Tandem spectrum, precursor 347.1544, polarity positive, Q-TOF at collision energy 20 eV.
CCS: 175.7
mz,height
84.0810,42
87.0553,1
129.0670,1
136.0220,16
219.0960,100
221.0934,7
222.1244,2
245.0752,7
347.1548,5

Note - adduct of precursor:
[M+H]+
Empirical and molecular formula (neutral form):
C17H22N4O2S
Which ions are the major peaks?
219.0960 C12H15N2S+, 136.0220 C7H6NS+, 84.0810 C5H10N+
Please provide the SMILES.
CC(=O)NCCNC(=O)N1CCCCC1c1nc2ccccc2s1
